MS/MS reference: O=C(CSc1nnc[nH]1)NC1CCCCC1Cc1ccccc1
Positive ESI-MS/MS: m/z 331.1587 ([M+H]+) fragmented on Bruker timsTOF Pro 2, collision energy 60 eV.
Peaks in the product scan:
Faint, ≤ 5 %:
65.0389 [C5H5+]; 79.0540 [C6H7+]; 81.0701 [C6H9+]; 117.0697 [C9H9+]; 142.0075 [C4H4N3OS+]
Moderate, 5–30 %:
70.0401 [C2H4N3+]; 105.0700 [C8H9+]
Intense, > 30 %:
91.0544 [C7H7+]; 114.0123 [C3H4N3S+]
Collision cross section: 179.0
